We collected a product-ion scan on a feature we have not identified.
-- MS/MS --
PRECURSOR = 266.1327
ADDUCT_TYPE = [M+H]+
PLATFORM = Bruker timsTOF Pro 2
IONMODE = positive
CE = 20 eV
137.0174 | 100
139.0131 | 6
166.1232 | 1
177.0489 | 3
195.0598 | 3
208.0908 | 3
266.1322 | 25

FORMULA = C13H19N3OS
RDBE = 6
SMILES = c1cn2cc(CN(CCCCO)C3CC3)nc2s1
